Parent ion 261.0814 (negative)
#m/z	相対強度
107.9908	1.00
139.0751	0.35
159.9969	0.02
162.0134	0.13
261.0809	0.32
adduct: [M-H]-
candidate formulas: C12H14N4OS (-0.6 ppm), C9H15FN4O2S (-5.0 ppm), C7H9F3N8 (-5.9 ppm); 24 CHNOPSFCl formulas within 10 ppm
formula: C12H14N4OS
smiles: CC(C)(C)c1nnc(NCc2cc(C#N)cs2)o1
instrument: Bruker timsTOF Pro 2
collision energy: 20 eV
ccs: 178.8
